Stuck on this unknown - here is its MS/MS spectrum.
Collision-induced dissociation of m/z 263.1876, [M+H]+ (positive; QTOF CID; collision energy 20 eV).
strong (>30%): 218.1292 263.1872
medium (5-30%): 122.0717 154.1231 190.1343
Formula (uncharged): C14H22N4O. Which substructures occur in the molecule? amide, pyrimidine. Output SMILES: Cc1nccc(NCC2(C(=O)N(C)C)CCCC2)n1. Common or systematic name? N,N-dimethyl-1-{[(2-methylpyrimidin-4-yl)amino]methyl}cyclopentane-1-carboxamide.
